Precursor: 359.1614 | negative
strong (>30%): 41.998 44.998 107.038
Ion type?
[M+HCOO]-
Composition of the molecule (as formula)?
C18H22N2O3
Determine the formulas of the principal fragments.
107.038 C6H5NO-, 41.998 CNO-
Anyone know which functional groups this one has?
alcohol; urea; benzene ring
Inferred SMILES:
c1cc(NC(=O)NCC(C)(O)c2ccccc2)ccc1OCC
Instrument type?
Orbitrap ID-X
Collision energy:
60% (normalized)
